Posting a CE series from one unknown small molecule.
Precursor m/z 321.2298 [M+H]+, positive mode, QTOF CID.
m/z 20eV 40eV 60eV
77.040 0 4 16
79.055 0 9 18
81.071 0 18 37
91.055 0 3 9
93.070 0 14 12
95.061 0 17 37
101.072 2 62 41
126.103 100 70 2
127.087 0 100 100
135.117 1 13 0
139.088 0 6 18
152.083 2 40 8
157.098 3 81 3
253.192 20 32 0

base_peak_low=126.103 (C6H12N3+); base_peak_high=127.087 (C6H11N2O+)
FORMULA	C17H28N4O2
SMILES	CN(CCn1cccn1)C(=O)NC1CCOC2(CCCCC2)C1
